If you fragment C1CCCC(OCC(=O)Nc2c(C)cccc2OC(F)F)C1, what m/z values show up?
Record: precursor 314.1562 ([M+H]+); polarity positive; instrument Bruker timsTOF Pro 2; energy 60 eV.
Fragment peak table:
strong (>30%): 107.050 134.060 [C8H8NO+]
medium (5-30%): 77.040 79.055 106.066
weak (<5%): 116.050 [C8H6N+] 117.058 132.045 [C8H6NO+]
CCS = 254.8
